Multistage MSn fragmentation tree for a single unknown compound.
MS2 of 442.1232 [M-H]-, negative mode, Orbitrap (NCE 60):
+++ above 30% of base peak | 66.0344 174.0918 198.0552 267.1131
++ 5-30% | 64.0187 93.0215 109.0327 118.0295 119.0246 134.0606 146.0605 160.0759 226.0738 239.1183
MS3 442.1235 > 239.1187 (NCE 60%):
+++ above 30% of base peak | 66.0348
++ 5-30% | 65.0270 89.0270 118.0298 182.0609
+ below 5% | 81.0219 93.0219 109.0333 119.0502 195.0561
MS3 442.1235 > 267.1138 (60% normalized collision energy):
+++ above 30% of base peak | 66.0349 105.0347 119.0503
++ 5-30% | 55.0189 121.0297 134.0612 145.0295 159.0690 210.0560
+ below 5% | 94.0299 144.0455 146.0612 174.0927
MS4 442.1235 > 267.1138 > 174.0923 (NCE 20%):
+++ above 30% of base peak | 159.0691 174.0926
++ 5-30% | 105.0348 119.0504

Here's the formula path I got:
C22H21FN3O4S- -(C7H6FNO3S)-> C15H15N2O-
C22H21FN3O4S- -(C6H6FNO2S)-> C16H15N2O2- -(C5H3NO)-> C11H12NO-
- Give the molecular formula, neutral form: C22H22FN3O4S
- Structure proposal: COc1ccc(CN(C(=O)c2cc(S(=O)(=O)Nc3ccccc3F)c[nH]2)C2CC2)cc1
